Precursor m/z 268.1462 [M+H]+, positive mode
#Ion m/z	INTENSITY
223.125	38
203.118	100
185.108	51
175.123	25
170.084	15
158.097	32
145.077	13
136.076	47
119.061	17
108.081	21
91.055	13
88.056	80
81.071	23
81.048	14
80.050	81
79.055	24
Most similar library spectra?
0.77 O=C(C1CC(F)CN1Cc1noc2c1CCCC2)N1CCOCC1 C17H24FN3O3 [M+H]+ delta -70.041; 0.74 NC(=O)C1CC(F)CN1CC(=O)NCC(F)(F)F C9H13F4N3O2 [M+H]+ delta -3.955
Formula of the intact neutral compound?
C13H18FN3O2
Elemental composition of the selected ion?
C13H19FN3O2+
Assign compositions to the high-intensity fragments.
203.118 C12H15N2O+, 185.108 C12H13N2+, 88.056 C4H7FN+
Annotated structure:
NC(=O)C1CC(F)CN1Cc1noc2c1CCCC2
Instrument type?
Bruker timsTOF Pro 2
Collision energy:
40 eV
CCS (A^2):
161.4
